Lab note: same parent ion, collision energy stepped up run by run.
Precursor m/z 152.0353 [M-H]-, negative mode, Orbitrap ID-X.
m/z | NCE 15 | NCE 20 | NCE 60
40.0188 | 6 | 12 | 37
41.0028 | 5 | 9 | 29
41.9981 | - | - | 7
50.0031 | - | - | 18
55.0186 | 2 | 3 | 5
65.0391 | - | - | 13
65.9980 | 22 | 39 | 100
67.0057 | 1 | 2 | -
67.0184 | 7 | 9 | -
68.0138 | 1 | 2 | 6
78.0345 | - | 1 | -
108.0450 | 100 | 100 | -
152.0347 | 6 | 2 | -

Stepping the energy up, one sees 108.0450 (C6H6NO-) lose its lead to 65.9980 (C3NO-).
- Assign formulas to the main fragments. 108.0450 C6H6NO-, 65.9980 C3NO-, 50.0031 C3N-, 40.0188 C2H2N-
- Molecular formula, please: C7H7NO3
- Molecule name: 5-Cyclopropylisoxazole-4-carboxylic acid
- Report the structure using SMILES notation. O=C(O)c1cnoc1C1CC1
